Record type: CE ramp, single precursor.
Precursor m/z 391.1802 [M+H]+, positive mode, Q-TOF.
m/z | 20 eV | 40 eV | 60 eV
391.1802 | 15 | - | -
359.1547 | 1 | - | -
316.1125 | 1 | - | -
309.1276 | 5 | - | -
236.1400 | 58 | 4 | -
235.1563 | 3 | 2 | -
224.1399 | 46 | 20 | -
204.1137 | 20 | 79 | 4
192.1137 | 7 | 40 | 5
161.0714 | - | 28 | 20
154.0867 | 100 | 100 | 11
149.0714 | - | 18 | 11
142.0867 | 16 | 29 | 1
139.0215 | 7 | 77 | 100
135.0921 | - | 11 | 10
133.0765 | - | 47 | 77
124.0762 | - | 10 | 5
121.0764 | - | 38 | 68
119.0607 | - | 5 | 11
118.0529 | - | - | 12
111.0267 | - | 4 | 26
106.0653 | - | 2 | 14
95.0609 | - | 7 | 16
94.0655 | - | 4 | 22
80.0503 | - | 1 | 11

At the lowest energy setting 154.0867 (C8H12NO2+) is the base peak; at the highest, 139.0215 (C7H7OS+) is.
{"fragments": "236.1400 C12H18N3O2+; 224.1399 C11H18N3O2+; 204.1137 C11H14N3O+; 192.1137 C10H14N3O+; 161.0714 C9H9N2O+; 154.0867 C8H12NO2+; 149.0714 C8H9N2O+; 142.0867 C7H12NO2+", "formula": "C19H26N4O3S", "smiles": "COCCN1C(=O)CC(CNC(=O)c2csc(C)c2C)C1c1cnn(C)c1"}
